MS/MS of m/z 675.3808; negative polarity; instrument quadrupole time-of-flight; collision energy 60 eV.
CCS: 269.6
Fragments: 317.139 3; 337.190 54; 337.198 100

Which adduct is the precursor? [2M-H]-
Best-fit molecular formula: C16H26N4O4
Compute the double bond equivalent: 6
